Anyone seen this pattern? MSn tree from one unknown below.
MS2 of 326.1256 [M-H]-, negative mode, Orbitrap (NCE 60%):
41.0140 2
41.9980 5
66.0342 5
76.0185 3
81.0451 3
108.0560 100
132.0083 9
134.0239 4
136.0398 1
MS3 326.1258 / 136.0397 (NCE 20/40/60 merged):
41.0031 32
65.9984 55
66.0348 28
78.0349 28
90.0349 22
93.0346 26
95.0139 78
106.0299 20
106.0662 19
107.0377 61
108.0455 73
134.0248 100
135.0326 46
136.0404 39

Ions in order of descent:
C16H16N5O3-, minus C9H10N4O gives C7H6NO2-
Formula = C16H17N5O3
Smiles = O=C(Nc1ccc2c(c1)OCO2)N1CC(n2cc(C3CC3)nn2)C1
